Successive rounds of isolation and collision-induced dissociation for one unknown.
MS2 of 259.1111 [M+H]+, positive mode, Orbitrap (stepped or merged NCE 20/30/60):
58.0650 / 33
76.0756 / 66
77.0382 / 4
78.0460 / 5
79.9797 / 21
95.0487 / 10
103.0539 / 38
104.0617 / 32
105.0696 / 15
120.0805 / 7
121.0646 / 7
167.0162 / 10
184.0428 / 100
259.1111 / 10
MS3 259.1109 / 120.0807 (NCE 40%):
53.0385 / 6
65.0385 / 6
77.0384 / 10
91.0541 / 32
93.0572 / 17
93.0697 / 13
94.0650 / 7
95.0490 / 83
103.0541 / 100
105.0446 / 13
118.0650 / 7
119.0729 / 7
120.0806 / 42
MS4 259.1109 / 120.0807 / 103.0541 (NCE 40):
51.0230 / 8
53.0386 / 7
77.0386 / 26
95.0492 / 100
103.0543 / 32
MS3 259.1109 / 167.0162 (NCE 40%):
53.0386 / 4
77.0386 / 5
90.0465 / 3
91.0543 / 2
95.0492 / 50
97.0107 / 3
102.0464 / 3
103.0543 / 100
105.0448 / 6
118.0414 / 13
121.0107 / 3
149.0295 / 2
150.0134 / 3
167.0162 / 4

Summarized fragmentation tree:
C11H19N2O3S+, minus C3H9NO3S gives C8H10N+, minus H3N gives C8H7+
C11H19N2O3S+, minus C3H12N2O gives C8H7O2S+
formula	C11H18N2O3S
smiles	C(NC(C)c1cccc(S(N)(=O)=O)c1)C(C)O
